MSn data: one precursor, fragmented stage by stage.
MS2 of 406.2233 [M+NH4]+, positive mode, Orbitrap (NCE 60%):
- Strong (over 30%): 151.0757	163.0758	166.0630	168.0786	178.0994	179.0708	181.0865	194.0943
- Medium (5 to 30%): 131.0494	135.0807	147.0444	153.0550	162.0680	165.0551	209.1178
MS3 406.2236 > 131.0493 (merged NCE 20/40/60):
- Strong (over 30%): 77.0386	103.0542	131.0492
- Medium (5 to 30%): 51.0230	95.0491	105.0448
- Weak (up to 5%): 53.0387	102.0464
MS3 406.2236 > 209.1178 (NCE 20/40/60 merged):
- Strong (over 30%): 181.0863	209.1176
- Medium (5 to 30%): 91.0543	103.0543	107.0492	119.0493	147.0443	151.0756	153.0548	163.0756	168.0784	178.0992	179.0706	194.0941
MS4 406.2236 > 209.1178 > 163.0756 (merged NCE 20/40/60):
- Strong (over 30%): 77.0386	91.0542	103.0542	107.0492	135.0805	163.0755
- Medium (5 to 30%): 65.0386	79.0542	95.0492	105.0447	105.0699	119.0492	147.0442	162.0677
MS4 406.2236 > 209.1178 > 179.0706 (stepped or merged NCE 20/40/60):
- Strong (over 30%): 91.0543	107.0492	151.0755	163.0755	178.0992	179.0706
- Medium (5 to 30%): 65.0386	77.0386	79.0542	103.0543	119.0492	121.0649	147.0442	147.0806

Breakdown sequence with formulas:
C22H32NO6+ -(C13H25NO5)-> C9H7O+
C22H32NO6+ -(C10H15NO3)-> C12H17O3+ -(C2H6O)-> C10H11O2+
C22H32NO6+ -(C10H15NO3)-> C12H17O3+ -(C2H6)-> C10H11O3+
1. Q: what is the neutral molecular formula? C22H28O6
2. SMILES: COc1cc(C=CCO)ccc1OC(C)Cc1cc(OC)c(OC)c(OC)c1
